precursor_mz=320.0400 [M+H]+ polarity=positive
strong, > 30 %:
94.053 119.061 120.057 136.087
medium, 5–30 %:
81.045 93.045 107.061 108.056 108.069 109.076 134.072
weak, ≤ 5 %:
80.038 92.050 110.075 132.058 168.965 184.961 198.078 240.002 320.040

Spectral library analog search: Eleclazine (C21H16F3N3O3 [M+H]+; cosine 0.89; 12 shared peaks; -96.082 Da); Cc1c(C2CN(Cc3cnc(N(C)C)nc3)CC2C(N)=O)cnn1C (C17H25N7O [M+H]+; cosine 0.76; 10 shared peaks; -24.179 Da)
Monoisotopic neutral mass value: 319.0320
Determine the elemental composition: C14H14BrN3O
Double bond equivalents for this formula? 9
Canonical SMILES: Brc1ccc2c(c1)CN(Cc1ncccn1)CCO2
Which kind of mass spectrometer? Bruker timsTOF Pro 2
CE: 40 eV
CCS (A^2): 163.4
